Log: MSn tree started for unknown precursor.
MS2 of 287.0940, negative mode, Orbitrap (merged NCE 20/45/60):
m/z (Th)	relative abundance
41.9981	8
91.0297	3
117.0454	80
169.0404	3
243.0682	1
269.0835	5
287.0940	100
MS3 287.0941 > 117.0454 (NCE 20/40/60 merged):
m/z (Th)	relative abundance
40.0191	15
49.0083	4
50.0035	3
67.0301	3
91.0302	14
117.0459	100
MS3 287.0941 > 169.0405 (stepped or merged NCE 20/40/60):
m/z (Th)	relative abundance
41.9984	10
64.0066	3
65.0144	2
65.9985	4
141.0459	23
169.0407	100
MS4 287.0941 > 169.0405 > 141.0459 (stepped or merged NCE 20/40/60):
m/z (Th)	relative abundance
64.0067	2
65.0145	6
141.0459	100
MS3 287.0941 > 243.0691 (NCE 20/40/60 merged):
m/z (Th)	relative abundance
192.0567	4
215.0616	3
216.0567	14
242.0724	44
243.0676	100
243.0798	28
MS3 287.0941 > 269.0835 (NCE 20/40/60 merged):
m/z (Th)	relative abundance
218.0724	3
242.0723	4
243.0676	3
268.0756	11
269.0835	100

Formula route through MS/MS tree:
C17H11N4O- -(C10H6N2O)-> C7H5N2-
C17H11N4O- -(C7H6N2)-> C10H5N2O- -(CO)-> C9H5N2-
C17H11N4O- -(H2O)-> C17H9N4-
{"adduct": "[M-H]-", "formula": "C17H12N4O", "smiles": "O=C(Nc1cnc2ccccc2c1)c1ccc2nccn2c1"}
